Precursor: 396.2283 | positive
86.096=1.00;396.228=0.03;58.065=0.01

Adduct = [M+H]+
Formula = C23H29N3O3
Name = CINPA1
Smiles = c12ccccc1N(C(=O)CN(CC)CC)c1cc(NC(=O)OCC)ccc1CC2
Instrument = Orbitrap ID-X
Collision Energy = NCE 30
